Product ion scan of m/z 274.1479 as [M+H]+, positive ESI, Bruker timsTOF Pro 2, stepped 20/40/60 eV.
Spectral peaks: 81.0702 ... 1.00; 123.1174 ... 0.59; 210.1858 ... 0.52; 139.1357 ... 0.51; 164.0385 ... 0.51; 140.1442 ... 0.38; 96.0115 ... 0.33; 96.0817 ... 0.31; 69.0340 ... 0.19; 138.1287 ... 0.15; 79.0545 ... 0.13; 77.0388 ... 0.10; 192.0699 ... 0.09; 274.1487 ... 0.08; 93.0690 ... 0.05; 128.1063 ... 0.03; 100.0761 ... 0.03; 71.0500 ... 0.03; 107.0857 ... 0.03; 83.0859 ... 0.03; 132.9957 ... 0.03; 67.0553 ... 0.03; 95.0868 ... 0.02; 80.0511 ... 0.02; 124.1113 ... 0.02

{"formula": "C13H23NO3S", "groups": "sulfonamide", "smiles": "O=S(=O)(NC1CC1C1CCCCC1)C1CCOC1", "name": "N-(2-cyclohexylcyclopropyl)oxolane-3-sulfonamide"}
